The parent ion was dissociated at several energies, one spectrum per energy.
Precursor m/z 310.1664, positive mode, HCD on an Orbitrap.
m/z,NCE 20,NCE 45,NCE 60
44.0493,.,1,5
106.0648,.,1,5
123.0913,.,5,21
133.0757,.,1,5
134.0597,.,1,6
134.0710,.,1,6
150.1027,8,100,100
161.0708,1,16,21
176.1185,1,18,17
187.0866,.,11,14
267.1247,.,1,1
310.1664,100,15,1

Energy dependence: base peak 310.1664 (C17H20N5O+) at low CE -> 150.1027 (C8H12N3+) at high CE.
1. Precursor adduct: [M+H]+
2. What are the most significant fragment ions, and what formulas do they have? 187.0866 C11H11N2O+, 176.1185 C10H14N3+, 161.0708 C9H9N2O+, 150.1027 C8H12N3+
3. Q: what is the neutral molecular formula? C17H19N5O
4. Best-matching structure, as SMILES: Cc1ncnc(N2CCN(c3nc4ccccc4o3)CC2)c1C
